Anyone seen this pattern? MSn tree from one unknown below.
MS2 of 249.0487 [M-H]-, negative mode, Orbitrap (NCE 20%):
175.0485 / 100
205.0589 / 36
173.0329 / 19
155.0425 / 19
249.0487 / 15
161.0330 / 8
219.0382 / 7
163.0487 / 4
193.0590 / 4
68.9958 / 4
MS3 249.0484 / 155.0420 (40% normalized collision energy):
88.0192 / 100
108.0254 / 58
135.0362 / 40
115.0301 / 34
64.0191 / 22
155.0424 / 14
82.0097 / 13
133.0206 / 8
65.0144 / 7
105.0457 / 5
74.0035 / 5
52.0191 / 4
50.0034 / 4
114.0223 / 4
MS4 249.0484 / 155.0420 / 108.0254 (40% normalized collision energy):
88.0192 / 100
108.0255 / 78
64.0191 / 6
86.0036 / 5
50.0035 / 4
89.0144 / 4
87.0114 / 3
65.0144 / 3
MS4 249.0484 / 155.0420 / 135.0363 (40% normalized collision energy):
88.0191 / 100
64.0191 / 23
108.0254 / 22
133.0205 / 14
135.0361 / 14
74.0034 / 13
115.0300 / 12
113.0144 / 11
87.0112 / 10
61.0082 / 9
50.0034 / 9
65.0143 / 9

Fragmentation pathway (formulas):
C9H8F3N2O3-, minus C2H3FO3 gives C7H5F2N2-, minus CH2FN gives C6H3FN-
C9H8F3N2O3-, minus C2H3FO3 gives C7H5F2N2-, minus FH gives C7H4FN2-
1. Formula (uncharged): C9H9F3N2O3
2. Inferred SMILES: C(=O)(O)Cn1nc(C(F)(F)F)c2c1CCOC2
